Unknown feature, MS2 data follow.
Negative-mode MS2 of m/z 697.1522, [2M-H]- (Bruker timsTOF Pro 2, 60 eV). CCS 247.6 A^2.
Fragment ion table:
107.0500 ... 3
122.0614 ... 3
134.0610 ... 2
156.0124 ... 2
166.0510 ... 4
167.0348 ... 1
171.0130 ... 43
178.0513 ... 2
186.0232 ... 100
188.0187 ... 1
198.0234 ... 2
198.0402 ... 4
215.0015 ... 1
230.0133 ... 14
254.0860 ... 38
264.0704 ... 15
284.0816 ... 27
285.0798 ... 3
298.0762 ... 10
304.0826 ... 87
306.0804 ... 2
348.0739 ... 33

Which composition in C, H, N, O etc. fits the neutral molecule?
C14H17F2NO5S
Contained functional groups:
carboxylic acid; methoxy; sulfonamide; benzene ring
SMILES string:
COc1cc(S(=O)(=O)NCC2C(C)(C)C2(F)F)ccc1C(=O)O
